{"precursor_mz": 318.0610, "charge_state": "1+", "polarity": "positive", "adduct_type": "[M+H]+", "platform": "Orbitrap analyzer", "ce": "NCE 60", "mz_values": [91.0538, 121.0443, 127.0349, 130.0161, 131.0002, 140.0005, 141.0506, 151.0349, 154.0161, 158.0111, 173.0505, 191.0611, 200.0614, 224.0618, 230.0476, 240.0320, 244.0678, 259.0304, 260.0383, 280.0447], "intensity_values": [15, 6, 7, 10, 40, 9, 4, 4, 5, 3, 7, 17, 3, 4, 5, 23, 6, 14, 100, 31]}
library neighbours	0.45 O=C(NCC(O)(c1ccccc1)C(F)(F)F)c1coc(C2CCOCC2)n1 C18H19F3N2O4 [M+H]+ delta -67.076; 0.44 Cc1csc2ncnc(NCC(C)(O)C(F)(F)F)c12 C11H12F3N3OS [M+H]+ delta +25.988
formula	C13H11ClF3N3O
fragments	280.0447 C13H9ClF2N3+; 260.0383 C13H8ClFN3+; 91.0538 C7H7+
smiles	OC(CNc1ncc(Cl)cn1)(c1ccccc1)C(F)(F)F
